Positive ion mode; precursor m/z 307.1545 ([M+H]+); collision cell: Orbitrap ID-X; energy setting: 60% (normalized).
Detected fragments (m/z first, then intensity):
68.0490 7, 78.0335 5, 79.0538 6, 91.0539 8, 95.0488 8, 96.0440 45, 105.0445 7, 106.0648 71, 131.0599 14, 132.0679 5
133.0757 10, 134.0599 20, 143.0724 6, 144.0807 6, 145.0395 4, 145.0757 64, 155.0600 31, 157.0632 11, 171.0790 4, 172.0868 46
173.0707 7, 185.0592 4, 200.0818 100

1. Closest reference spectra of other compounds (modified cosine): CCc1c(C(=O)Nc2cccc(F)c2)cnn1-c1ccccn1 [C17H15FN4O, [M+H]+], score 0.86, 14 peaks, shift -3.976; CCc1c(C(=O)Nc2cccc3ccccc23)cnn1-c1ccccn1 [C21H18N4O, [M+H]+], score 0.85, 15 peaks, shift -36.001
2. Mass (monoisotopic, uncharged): 306.1481
3. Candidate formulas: C14H23FO6 (-2.1 ppm), C11H15FN10 (+2.3 ppm), C15H24F2O2S (+2.3 ppm), C18H18N4O (-2.7 ppm), C15H27FOS2 (-4.9 ppm); 14 CHNOPSFCl formulas within 5 ppm
4. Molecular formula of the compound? C18H18N4O
5. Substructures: amide; benzene ring; pyridine; pyrazole
6. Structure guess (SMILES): CCc1c(C(=O)N(C)c2ccccc2)cnn1-c1ccccn1
7. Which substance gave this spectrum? 5-ethyl-N-methyl-N-phenyl-1-(2-pyridinyl)-1H-pyrazole-4-carboxamide
